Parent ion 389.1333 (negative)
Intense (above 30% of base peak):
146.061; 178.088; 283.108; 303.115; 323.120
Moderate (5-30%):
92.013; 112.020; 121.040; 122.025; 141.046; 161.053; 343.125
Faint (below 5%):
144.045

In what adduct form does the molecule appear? [M+HCOO]-. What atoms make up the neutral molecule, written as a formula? C16H19F3N2O3. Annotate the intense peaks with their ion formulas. 323.120 C16H17F2N2O3-, 303.115 C16H16FN2O3-, 283.108 C16H15N2O3-, 178.088 C10H12NO2-, 146.061 C9H8NO-, 121.040 C6H5N2O-, 112.020 C5H3FNO-, 92.013 C5H2NO-. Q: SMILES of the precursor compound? c1ccc(OC)c(CCC(=O)N2CC(C(N)=O)C(C(F)(F)F)C2)c1. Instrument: Bruker timsTOF Pro 2. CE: 20/40/60 eV combined. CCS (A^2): 191.8.
